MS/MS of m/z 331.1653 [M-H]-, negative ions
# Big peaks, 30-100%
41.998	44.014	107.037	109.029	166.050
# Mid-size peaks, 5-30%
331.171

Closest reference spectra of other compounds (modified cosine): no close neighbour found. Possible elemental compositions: C12H25N6O3P (0.0 ppm), C18H24N2O4 (-3.1 ppm), C18H30ClFS (-4.5 ppm); 18 CHNOPSFCl formulas within 5 ppm. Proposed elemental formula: C18H24N2O4. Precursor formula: C18H23N2O4-. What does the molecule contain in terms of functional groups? alcohol, urea, benzene ring, furan. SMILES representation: CCCCOc1ccc(NC(=O)NCCC(O)c2ccoc2)cc1. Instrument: Orbitrap ID-X. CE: NCE 15/20/60 merged.
